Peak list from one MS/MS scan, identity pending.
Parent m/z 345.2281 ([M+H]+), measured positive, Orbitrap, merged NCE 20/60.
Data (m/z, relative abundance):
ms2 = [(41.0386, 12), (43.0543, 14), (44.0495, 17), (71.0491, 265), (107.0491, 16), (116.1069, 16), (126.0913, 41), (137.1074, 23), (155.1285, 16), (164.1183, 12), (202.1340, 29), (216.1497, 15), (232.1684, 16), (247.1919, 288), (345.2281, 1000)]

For [M+H]+ the neutral molecule weighs 345.2281 - 1.0073 = 344.2208.
My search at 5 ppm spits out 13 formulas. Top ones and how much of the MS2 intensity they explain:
C9H26F2N10O2 0.0 ppm, 84%
C19H28N4O2 -1.2 ppm, 100%
C10H30FN8O2P -1.5 ppm, 86%
C12H25FN10O +3.3 ppm, 96%
best_formula=C19H28N4O2 ppm_error=-1.2 rdbe=8
Product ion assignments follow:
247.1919 C14H23N4+, loss of C5H6O2
126.0913 C7H12NO+, loss of C12H17N3O
71.0491 C4H7O+, loss of C15H22N4O
Substructure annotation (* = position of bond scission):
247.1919 *N1CC2CN(c3ccc(C(C)(C)C)nn3)CC2C1
71.0491 *C1CCCO1
The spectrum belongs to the C19H28N4O2 compound O1CCCC1C(=O)N1CC2CN(c3ccc(C(C)(C)C)nn3)CC2C1.
